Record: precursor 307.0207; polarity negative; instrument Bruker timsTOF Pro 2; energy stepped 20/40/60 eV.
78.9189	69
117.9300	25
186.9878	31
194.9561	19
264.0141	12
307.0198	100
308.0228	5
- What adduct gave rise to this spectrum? [M-H]-
- What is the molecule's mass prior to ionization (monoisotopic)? 308.0273
- Which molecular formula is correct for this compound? C12H13BrN4O
- Fragment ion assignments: 194.9561 C7H4BrN2-, 186.9878 C6H8BrN2-, 78.9189 Br-
- How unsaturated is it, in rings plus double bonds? 8
- Which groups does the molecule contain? amide; pyridine; pyrazole; aryl bromide
- Structure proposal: CC(C)c1n[nH]c(C(=O)Nc2ccncc2)c1Br
